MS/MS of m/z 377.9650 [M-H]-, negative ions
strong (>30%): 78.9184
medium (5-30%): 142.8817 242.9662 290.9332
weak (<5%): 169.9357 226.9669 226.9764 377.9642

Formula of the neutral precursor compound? C12H14BrNO6S. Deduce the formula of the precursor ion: C12H13BrNO6S-. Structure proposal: CCOC(=O)c1ccc(S(=O)(=O)N(C)CC(=O)O)c(Br)c1. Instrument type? Bruker timsTOF Pro 2. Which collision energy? stepped 20/40/60 eV. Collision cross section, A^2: 181.7.
